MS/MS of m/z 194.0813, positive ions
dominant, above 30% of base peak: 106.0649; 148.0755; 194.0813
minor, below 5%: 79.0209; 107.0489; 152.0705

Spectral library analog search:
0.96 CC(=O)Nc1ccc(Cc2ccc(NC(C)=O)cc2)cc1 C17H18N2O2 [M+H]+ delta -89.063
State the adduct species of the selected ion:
[M+H]+
Which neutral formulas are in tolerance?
C10H11NO3 (+0.7 ppm), C8H13F2NS (+1.8 ppm)
Which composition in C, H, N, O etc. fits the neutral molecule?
C10H11NO3
Can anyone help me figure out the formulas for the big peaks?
152.0705 C8H10NO2+, 148.0755 C9H10NO+, 106.0649 C7H8N+
Contained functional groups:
carboxylic acid, amide, benzene ring
Deduced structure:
CC(=O)Nc1ccc(CC(=O)O)cc1
What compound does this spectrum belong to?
actarit
MS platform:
Orbitrap ID-X
Energy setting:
NCE 20%
